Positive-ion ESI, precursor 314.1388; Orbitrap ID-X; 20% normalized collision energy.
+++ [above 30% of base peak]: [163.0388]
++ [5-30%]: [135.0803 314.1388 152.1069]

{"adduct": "[M+H]+", "neutral_mass": "313.1314", "candidate_formulas": "C18H19NO4 (+0.4 ppm), C11H19N7O2S (-1.8 ppm), C19H20FNS (+4.7 ppm); 18 CHNOPSFCl formulas within 5 ppm", "formula": "C18H19NO4", "fragments": "163.0388 C9H7O3+; 152.1069 C9H14NO+; 135.0803 C9H11O+", "groups": "amide, phenol, methoxy, benzene ring", "smiles": "COc1ccc(CCNC(=O)C=Cc2ccc(O)c(O)c2)cc1", "name": "N-Caffeoyl O-methyltyramine"}
